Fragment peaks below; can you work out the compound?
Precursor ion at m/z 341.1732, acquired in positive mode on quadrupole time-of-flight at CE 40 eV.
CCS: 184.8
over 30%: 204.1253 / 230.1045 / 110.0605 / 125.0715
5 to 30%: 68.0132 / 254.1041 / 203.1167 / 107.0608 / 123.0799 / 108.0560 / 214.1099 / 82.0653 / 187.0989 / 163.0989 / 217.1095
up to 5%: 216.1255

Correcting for [M+H]+, the parent compound comes out at 341.1732 - 1.0073 = 340.1659 Da.
Candidate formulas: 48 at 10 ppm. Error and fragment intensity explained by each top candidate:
C15H25N4O3P -1.5 ppm, 100%
C16H25ClN4O2 -2.0 ppm, 100%
C17H20N6O2 +3.4 ppm, 100%
C17H28N2OS2 +4.8 ppm, 98%
C12H21ClN10 +5.9 ppm, 100%
Both C17H20N6O2 and C12H21ClN10 account for the product ions equally. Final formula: C17H20N6O2 (+3.4 ppm, RDBE 11).
Assigned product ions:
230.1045 C11H12N5O+, loss of C6H9NO
204.1253 C10H14N5+, loss of C7H7NO2
125.0715 C6H9N2O+, loss of C11H12N4O
110.0605 C6H8NO+, loss of C11H13N5O
108.0560 C5H6N3+, loss of C12H15N3O2
107.0608 C6H7N2+, loss of C11H14N4O2
68.0132 C3H2NO+, loss of C14H19N5O
Interpreted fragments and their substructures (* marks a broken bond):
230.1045 *C(=O)Nc1cc(C)nn1-c1nc(C)cc(C)n1
204.1253 *Nc1cc(C)nn1-c1nc(C)cc(C)n1
110.0605 *c1cc(C(C)C)no1
107.0608 *c1nc(C)cc(C)n1
Annotation: Cc1cc(C)nc(-n2nc(C)cc2NC(=O)c2cc(C(C)C)no2)n1, C17H20N6O2
